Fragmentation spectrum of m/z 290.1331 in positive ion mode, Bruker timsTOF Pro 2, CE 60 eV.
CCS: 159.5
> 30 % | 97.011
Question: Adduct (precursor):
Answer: [M+H]+
Question: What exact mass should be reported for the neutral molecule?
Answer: 289.1249
Question: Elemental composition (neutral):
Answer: C15H19N3OS
Question: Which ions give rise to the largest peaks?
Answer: 97.011 C5H5S+
Question: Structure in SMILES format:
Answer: NCC1CCN(C(=O)c2cccn2Cc2cccs2)C1
